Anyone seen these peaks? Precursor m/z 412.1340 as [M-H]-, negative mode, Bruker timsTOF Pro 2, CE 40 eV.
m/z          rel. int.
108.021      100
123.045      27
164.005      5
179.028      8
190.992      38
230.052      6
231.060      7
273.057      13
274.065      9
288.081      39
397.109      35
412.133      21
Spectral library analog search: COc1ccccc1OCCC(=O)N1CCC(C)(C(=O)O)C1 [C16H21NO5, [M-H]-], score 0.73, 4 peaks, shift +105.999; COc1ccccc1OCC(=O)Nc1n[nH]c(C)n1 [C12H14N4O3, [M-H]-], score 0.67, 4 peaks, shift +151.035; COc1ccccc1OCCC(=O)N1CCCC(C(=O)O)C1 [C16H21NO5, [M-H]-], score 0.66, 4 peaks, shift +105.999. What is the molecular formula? C21H23N3O4S. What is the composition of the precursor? C21H22N3O4S-. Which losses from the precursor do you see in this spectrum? CH3 (a methyl radical) to 397.109. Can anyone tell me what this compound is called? N-(4-methoxy-1,3-benzothiazol-2-yl)-4-(4-methoxyphenoxy)piperidine-1-carboxamide. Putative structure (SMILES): COc1ccc(OC2CCN(C(=O)Nc3nc4c(OC)cccc4s3)CC2)cc1.
